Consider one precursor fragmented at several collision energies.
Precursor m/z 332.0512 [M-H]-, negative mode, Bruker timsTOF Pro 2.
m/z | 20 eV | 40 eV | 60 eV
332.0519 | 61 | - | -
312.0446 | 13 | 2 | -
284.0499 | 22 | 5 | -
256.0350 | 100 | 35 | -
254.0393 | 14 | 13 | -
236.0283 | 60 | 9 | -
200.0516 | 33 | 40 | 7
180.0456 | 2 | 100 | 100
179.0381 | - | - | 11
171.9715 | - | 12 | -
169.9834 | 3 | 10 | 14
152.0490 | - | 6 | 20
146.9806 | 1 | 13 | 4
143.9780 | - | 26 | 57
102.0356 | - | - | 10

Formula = C14H14ClF2NO4
Smiles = COCC1(C(=O)O)CCCN1C(=O)c1ccc(F)c(Cl)c1F
